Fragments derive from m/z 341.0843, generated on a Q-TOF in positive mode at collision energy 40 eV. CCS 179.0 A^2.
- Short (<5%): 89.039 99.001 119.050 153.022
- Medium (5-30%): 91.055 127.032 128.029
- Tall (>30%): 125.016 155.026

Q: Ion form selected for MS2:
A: [M+H]+
Q: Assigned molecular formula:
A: C14H17ClN4O2S
Q: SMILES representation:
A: COc1ccc(Cl)cc1CN(C)C(=O)CSc1nc(C)n[nH]1
